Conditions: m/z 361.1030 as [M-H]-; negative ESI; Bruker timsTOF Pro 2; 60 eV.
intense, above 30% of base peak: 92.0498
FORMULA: C18H19FN2O3S
FRAGMENTS: 92.0498 C6H6N-
SMILES: O=C(Nc1ccccc1F)C1CCN(S(=O)(=O)c2ccccc2)CC1
